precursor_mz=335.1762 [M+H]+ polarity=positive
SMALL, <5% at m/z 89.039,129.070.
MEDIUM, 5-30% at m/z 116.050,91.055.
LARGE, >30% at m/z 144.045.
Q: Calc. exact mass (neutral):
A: 334.1681
Q: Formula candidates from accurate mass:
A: C21H22N2O2 (+2.4 ppm), C20H27ClO2 (-3.1 ppm), C13H27ClN6S (-5.1 ppm), C17H28ClFO3 (-6.5 ppm); 40 CHNOPSFCl formulas within 10 ppm
Q: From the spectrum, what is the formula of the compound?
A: C21H22N2O2
Q: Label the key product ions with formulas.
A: 144.045 C9H6NO+, 116.050 C8H6N+, 91.055 C7H7+, 89.039 C7H5+
Q: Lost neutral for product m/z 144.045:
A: C12H17NO
Q: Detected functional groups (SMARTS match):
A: amide; alcohol; nitrile; benzene ring; piperidine
Q: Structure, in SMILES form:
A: Cc1ccc(C(=O)N2CCCC(CO)(c3ccccc3)C2)cc1C#N
Q: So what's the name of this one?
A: 5-[3-(hydroxymethyl)-3-phenylpiperidine-1-carbonyl]-2-methylbenzonitrile
Q: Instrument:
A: Bruker timsTOF Pro 2
Q: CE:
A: 40 eV
Q: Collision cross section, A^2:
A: 184.7
